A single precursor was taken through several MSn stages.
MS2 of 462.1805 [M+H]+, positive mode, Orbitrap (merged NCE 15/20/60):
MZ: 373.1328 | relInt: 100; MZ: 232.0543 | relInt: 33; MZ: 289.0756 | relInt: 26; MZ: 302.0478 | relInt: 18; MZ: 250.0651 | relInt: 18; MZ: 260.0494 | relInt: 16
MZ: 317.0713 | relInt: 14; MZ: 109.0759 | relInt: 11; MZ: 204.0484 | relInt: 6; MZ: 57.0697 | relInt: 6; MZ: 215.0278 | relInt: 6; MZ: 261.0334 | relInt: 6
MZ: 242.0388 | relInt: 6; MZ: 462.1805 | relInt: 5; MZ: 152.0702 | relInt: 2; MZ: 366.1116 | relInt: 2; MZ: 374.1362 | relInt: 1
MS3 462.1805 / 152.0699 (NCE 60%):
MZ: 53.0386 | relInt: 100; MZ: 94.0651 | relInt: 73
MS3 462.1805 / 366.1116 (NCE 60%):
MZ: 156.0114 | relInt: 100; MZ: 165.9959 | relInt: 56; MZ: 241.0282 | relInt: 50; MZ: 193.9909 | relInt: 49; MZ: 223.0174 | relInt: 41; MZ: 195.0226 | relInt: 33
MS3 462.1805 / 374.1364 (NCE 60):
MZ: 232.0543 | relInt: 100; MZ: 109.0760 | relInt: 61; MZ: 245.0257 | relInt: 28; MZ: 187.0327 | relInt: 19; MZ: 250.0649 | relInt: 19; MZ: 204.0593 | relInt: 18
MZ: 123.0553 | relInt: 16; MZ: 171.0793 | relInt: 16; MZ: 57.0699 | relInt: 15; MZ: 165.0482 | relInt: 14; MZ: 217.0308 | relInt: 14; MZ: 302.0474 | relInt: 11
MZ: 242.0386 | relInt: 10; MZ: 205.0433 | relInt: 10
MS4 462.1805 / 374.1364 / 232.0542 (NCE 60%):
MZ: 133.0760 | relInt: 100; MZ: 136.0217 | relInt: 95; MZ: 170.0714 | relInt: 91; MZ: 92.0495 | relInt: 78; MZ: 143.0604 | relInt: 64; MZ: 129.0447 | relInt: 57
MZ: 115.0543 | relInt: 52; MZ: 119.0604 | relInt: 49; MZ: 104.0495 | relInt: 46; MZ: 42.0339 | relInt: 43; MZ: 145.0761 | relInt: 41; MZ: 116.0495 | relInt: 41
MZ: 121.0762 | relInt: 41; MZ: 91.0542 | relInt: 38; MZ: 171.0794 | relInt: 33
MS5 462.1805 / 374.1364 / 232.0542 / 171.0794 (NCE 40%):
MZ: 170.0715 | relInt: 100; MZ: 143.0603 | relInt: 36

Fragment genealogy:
C21H28N5O5S+, minus C5H8N2 gives C16H20N3O5S+
Formula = C21H27N5O5S
Name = AR-C155858
Smiles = C1ON(C(=O)c2c(Cc3c(C)n[nH]c3C)sc3c2c(=O)n(C)c(=O)n3CC(C)C)CC1O
